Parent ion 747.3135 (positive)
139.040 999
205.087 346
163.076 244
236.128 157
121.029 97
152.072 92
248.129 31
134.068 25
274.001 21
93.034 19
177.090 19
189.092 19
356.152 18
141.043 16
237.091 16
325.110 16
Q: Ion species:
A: [2M+H]+
Q: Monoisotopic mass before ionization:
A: 373.1525
Q: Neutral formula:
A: C20H23NO6
Q: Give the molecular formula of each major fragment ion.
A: 236.128 C13H18NO3+; 205.087 C12H13O3+; 163.076 C10H11O2+; 139.040 C7H7O3+; 121.029 C7H5O2+
Q: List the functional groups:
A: carboxylic acid, amide, benzene ring, furan
Q: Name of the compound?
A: 5-{[3-(3,4-dihydro-2H-1,5-benzodioxepin-7-yl)-N-methylpropanamido]methyl}-2-methylfuran-3-carboxylic acid
Q: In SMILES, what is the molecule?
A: C(c1cc(C(=O)O)c(C)o1)N(C)C(=O)CCc1ccc2c(c1)OCCCO2
Q: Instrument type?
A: Bruker timsTOF Pro 2
Q: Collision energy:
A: 60 eV
Q: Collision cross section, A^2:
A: 263.8
